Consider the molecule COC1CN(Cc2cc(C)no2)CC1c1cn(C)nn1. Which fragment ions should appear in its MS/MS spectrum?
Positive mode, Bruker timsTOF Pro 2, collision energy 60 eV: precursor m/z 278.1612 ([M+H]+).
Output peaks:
68.0502[33]
77.0392[12]
78.0351[10]
79.0553[6]
80.0503[100]
82.0665[19]
92.0508[12]
93.0576[14]
94.0657[48]
95.0737[9]
96.0454[67]
96.0808[6]
106.0656[9]
107.0610[70]
108.0802[6]
109.0765[5]
111.0679[7]
119.0604[7]
121.0766[37]
135.0921[98]
